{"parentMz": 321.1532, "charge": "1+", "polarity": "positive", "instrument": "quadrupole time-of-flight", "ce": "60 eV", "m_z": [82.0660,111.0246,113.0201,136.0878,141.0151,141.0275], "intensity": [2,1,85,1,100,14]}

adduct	[M+H]+
formula	C16H18F2N4O
smiles	CCn1cnnc1C1CCN(C(=O)c2cc(F)ccc2F)CC1
